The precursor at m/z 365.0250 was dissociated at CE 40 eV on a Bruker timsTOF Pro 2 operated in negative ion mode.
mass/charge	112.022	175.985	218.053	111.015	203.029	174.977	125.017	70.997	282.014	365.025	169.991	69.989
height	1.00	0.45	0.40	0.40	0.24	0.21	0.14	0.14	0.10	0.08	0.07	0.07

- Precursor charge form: [M-H]-
- Determine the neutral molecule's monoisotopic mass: 366.0320
- Candidate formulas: C13H13F3N2O3S2 (+0.8 ppm), C16H4F2N6O3 (+2.7 ppm), C18H10N2O5S (+3.4 ppm), C18H17Cl2O2P (-5.6 ppm), C19H11O6P (+8.1 ppm); 171 CHNOPSFCl formulas within 10 ppm
- Which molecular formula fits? C13H13F3N2O3S2
- The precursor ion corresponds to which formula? C13H12F3N2O3S2-
- Assign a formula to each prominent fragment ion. 175.985 C5H6NO2S2-; 112.022 C5H6NS-; 111.015 C5H5NS-
- Substructures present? aniline nitrogen; sulfonamide; benzene ring; thiazole; trifluoromethyl
- SMILES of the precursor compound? Cc1nc(C)c(S(=O)(=O)Nc2ccccc2OCC(F)(F)F)s1
